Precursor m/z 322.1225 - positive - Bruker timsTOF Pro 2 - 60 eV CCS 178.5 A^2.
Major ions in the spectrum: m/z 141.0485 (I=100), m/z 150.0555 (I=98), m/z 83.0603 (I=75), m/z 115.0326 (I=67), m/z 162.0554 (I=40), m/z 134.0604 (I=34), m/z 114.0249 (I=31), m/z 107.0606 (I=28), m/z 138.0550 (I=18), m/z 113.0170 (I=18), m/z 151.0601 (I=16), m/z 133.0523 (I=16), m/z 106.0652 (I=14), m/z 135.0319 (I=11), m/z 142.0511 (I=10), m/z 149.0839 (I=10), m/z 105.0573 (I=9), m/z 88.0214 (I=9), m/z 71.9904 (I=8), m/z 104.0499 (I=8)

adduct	[M+H]+
neutral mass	321.1147
precursor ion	C15H20N3O3S+
fragments	150.0555 C8H8NO2+; 141.0485 C6H9N2S+; 83.0603 C4H7N2+
formula	C15H19N3O3S
rdbe	8
groups	amide, methoxy, thioether, benzene ring, imidazole
smiles	COc1ccc(OC)c(NC(=O)C(C)Sc2nccn2C)c1
